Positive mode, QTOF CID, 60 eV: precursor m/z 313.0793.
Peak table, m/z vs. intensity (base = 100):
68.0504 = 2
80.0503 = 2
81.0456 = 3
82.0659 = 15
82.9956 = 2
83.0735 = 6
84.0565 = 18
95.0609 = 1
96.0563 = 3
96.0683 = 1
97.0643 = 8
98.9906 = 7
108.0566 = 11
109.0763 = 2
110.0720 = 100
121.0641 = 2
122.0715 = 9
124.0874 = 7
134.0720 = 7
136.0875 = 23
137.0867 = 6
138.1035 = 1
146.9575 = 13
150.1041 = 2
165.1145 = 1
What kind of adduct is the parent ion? [M+H]+
What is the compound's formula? C12H16N4O2S2
Inferred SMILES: O=S(=O)(c1cccs1)N1CCCC(c2nncn2C)C1
Proper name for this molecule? 3-(4-methyl-4H-1,2,4-triazol-3-yl)-1-(thiophene-2-sulfonyl)piperidine
